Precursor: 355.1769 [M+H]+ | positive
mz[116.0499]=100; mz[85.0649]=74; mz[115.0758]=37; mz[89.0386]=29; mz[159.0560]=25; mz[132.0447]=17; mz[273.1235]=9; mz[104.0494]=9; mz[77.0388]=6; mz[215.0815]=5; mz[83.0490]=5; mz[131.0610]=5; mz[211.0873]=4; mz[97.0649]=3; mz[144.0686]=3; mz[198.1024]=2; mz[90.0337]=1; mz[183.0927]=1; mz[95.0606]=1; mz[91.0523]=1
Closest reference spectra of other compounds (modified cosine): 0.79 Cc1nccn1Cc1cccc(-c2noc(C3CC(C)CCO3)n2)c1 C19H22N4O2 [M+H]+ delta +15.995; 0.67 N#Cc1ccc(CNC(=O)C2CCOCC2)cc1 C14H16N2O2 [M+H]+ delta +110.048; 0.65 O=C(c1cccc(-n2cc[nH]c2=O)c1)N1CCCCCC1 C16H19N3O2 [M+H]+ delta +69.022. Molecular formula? C19H22N4O3. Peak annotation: 115.0758 C6H11O2+; 89.0386 C7H5+; 85.0649 C5H9O+. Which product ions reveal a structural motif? 77.0388 = phenyl. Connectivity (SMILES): COC1(c2nc(-c3cccc(Cn4ccnc4C)c3)no2)CCOCC1. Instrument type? Bruker timsTOF Pro 2. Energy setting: 60 eV. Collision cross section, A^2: 196.9.
